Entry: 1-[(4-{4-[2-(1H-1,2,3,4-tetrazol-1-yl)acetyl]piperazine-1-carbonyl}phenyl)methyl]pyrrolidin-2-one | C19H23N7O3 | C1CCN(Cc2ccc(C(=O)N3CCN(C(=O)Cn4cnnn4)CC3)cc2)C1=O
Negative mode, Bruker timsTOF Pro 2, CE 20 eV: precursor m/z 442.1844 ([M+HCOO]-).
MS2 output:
{{286.1574, 54} / {287.1565, 2} / {341.1616, 12} / {396.1799, 100}}
Collision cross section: 203.3
